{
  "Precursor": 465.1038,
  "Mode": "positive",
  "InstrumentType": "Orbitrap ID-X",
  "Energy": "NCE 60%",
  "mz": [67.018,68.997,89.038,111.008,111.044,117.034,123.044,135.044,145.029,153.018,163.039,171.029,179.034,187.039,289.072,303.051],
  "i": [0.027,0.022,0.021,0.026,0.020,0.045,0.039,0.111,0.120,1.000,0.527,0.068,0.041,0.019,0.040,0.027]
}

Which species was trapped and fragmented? [M+H]+. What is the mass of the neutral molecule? 464.0955. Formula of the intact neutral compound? C21H20O12. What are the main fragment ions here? 163.039 C9H7O3+; 153.018 C7H5O4+; 145.029 C9H5O2+; 135.044 C8H7O2+; 117.034 C8H5O+. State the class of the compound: Phenylpropanoids and polyketides > Flavonoids > Flavonoid glycosides. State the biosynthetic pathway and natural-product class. Shikimates and Phenylpropanoids; Flavonoids. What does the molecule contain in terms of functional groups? carboxylic acid, ketone, phenol, alcohol, glycoside, benzene ring. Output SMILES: C1(O)C(C(=O)O)OC(Oc2cc(O)c3c(c2)OC(c2ccc(O)c(O)c2)CC3=O)C(O)C1O. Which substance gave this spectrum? Eriodictyol 7-O-glucuronide. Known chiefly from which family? Asteraceae.
